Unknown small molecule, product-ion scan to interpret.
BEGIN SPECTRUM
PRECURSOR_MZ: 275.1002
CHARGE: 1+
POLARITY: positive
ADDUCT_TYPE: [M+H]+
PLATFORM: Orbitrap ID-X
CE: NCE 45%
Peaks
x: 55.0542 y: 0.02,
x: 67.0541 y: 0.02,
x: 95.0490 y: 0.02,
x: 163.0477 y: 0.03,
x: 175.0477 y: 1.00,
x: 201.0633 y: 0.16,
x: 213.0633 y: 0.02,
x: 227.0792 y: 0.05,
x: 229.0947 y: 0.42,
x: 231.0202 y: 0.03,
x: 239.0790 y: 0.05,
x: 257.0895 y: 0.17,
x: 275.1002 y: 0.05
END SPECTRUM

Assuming [M+H]+, subtracting the adduct gives 275.1002 - 1.0073 = 274.0929 Da for the neutral.
There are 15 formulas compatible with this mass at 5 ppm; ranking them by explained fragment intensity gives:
C12H13F3N2O2 0.0 ppm, 96%
C7H19N2O7P -0.2 ppm, 96%
C10H10N8O2 +0.9 ppm, 96%
C7H19FN4O2S2 -1.5 ppm, 95%
Explained-intensity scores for C12H13F3N2O2 and C10H10N8O2 are indistinguishable; the molecular formula is C12H13F3N2O2 (0.0 ppm, RDBE 6).
My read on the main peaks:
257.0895 C12H12F3N2O+, loss of water (H2O)
239.0790 C12H10F3N2+, loss of two waters (H4O2)
229.0947 C11H12F3N2+, loss of formic acid (or H2O + CO) (CH2O2)
227.0792 C11H10F3N2+, loss of CH4O2
201.0633 C9H8F3N2+, loss of C3H6O2
175.0477 C7H6F3N2+, loss of C5H8O2
Annotated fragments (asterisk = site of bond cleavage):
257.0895 *C(=O)C1CCN(c2ccc(C(F)(F)F)cn2)CC1
229.0947 *C1CCN(c2ccc(C(F)(F)F)cn2)CC1
227.0792 *C1CCN(c2ccc(C(F)(F)F)cn2)CC1
Annotation: O=C(O)C1CCN(c2ccc(C(F)(F)F)cn2)CC1, C12H13F3N2O2
